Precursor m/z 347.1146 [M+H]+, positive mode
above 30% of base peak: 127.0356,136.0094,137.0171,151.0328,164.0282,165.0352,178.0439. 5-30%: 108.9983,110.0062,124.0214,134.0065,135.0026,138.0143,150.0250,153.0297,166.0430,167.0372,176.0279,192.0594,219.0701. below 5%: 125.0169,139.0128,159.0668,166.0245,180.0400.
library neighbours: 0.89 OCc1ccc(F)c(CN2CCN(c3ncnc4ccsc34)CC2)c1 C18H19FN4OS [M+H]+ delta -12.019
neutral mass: 346.1064
candidate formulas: C17H16F2N4S (+2.7 ppm), C19H14F4N2 (-5.7 ppm), C19H17ClF2N2 (+7.2 ppm), C14H22F4OS2 (+7.2 ppm); 90 CHNOPSFCl formulas within 10 ppm
formula: C17H16F2N4S
fragments: 178.0439 C8H8N3S+; 164.0282 C7H6N3S+; 137.0171 C6H5N2S+; 136.0094 C6H4N2S+; 127.0356 C7H5F2+
smiles: Fc1cccc(CN2CCN(c3ncnc4ccsc34)CC2)c1F
instrument: Bruker timsTOF Pro 2
collision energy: 60 eV
ccs: 180.3
